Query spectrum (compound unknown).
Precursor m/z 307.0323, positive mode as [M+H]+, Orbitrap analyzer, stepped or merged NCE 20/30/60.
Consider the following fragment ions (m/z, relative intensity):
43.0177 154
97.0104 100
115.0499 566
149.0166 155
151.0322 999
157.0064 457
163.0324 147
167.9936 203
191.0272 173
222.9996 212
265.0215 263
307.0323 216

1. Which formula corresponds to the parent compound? C12H10N4O2S2
2. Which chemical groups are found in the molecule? amide; thioether; benzene ring; thiazole
3. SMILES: Cc1nnc(SCC(=O)Nc2nc3ccccc3s2)o1
4. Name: N-(1,3-benzothiazol-2-yl)-2-[(5-methyl-1,3,4-oxadiazol-2-yl)sulfanyl]acetamide
